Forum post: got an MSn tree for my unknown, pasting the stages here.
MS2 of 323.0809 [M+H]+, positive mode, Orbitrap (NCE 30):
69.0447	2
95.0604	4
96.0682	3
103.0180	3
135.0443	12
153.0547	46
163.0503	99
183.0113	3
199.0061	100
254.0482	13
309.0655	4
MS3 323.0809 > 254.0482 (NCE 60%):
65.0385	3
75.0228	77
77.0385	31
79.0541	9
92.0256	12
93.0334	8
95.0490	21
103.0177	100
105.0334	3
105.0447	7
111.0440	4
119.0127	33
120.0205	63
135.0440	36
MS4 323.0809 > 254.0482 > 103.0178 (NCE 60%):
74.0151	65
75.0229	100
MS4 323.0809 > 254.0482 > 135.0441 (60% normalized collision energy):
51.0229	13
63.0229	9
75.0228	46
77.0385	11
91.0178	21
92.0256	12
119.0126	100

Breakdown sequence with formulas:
C13H15N4O4S+ -(C2H3N3)-> C11H12NO4S+ -(C4H9NO3S)-> C7H3O+
C13H15N4O4S+ -(C2H3N3)-> C11H12NO4S+ -(C3H5NO2S)-> C8H7O2+
What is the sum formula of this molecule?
C13H14N4O4S
Report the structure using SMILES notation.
N1(S(=O)(=O)c2ccc(C(=O)OC)cc2)CC(n2ccnn2)C1
